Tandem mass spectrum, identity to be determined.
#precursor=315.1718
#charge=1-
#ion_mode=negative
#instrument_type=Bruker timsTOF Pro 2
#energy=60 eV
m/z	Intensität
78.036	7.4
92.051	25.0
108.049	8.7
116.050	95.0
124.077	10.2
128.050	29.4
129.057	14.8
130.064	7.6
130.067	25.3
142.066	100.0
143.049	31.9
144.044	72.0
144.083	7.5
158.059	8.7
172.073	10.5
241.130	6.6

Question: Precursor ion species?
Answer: [M-H]-
Question: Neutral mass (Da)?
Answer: 316.1787
Question: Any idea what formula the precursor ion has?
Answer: C18H23N2O3-
Question: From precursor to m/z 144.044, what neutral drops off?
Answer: C9H17NO2
Question: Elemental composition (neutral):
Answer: C18H24N2O3
Question: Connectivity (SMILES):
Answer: CC1CCN(C(=O)CN2CC(CC(=O)O)c3ccccc32)CC1
